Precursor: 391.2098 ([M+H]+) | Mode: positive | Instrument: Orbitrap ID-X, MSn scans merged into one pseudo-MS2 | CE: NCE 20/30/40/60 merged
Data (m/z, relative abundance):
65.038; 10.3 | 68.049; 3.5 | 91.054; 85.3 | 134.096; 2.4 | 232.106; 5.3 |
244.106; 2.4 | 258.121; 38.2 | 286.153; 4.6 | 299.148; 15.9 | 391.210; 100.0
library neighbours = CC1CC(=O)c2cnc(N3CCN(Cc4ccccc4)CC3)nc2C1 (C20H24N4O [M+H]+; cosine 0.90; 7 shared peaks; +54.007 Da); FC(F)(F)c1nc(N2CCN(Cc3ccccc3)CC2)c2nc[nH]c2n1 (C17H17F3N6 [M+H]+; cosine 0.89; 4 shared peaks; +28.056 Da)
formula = C21H25F3N4
neutral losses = C7H8 (toluene) to 299.148
smiles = FC(F)(F)c1nc(N2CCN(Cc3ccccc3)CC2)nc2c1CCCCC2
